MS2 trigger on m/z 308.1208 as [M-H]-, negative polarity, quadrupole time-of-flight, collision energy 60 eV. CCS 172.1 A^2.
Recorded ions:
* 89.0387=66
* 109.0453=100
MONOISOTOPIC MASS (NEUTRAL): 309.1277. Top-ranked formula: C18H16FN3O. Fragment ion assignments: 109.0453 C7H6F-, 89.0387 C7H5-. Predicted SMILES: c1(F)cccc(CC(=O)Nc2c(C)cnn2-c2ccccc2)c1.
